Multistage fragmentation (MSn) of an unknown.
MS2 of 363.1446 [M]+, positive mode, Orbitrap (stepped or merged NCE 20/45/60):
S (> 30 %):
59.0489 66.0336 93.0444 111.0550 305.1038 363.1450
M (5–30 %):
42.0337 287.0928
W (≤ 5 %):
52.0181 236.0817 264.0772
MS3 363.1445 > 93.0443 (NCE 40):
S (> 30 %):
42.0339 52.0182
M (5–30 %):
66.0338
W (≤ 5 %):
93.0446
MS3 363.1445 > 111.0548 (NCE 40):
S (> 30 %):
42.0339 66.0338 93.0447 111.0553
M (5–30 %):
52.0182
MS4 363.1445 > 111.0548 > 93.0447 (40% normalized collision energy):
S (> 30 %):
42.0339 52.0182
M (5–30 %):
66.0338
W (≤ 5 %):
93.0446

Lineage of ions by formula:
C20H19N4O3+ -(C15H14N2O3)-> C5H5N2+
FORMULA: C20H19N4O3+
CLASS: Benzenoids > Naphthalenes
SMILES: COCCn1c2c([n+](Cc3cnccn3)c1C)C(=O)c1ccccc1C2=O
NAME: Sepantronium
